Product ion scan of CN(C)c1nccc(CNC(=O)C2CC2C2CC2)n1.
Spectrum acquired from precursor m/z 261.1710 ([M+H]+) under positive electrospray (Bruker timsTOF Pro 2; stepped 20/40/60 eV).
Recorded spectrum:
77.0388/2.7 79.0547/5.5 81.0453/8.1 81.0704/11.9 82.0531/2.9 108.0557/2.2 109.0642/3.3 124.0874/3.6 136.0872/5.2 137.0842/19.0 151.0982/8.3 152.1065/49.7 153.1138/33.9 243.1608/8.4 261.1714/100.0
